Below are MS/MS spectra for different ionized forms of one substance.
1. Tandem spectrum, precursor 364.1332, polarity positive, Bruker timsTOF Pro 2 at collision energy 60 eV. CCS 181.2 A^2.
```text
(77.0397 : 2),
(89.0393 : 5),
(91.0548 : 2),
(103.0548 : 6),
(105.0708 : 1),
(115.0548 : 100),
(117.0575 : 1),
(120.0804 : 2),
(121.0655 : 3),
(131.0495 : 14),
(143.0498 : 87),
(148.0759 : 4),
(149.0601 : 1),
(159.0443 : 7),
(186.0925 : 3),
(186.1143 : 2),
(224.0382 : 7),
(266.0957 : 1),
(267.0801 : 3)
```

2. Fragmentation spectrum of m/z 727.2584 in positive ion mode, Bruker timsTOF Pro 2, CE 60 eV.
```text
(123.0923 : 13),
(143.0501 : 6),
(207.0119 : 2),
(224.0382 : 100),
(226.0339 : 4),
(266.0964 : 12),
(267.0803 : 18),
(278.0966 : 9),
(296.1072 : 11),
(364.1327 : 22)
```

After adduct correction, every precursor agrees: 363.1259 from 364.1332 as [M+H]+, 363.1256 from 727.2584 as [2M+H]+.
formula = C17H21N3O4S
fragments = from the [M+H]+ precursor, 224.0382 C10H10NO3S+; 143.0498 C10H7O+; 115.0548 C9H7+
smiles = C1CN(C(=O)C2CC2)CN1C(=O)c1cc2c(c(S(N)(=O)=O)c1)CCC2
